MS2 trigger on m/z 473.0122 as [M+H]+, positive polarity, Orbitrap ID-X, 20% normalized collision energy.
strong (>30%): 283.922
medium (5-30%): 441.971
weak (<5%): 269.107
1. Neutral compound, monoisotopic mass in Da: 472.0050
2. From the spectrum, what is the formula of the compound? C19H14BrClN6O2
3. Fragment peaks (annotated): 441.971 C18H10BrClN5O2+, 283.922 C9H4BrClN3O+
4. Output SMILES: CNC(=O)c1cc(C#N)cc(C)c1NC(=O)c1cc(Br)nn1-c1ncccc1Cl
5. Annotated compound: Cyantraniliprole
